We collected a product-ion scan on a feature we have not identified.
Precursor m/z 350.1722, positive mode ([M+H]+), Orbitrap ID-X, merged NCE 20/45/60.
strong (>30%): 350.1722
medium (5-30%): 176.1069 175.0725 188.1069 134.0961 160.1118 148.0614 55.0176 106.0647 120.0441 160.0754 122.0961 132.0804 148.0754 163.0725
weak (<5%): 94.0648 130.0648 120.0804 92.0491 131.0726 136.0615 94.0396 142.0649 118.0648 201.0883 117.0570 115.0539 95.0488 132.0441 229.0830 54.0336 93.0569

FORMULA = C18H19N7O
GROUPS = amide, benzene ring, pyrimidine
SMILES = CCN(C(=O)C1CN(c2cc(-n3cncn3)ncn2)C1)c1ccccc1
